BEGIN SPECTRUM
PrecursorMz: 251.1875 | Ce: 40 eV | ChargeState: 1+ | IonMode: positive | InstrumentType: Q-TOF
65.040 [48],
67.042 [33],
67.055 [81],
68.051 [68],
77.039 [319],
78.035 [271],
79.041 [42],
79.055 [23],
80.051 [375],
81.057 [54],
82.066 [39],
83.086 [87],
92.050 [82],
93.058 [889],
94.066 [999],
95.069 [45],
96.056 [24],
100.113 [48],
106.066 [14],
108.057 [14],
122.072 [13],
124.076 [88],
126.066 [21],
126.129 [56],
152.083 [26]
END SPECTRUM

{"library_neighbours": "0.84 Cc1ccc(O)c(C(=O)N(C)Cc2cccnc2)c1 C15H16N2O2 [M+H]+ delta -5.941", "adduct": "[M+H]+", "formula": "C13H22N4O", "fragments": "126.129 C8H16N+, 100.113 C6H14N+, 83.086 C6H11+, 82.066 C5H8N+, 68.051 C4H6N+, 67.055 C5H7+, 67.042 C4H5N+, 65.040 C5H5+", "smiles": "CC(NC1CCCCC1)c1cn(C2COC2)nn1"}
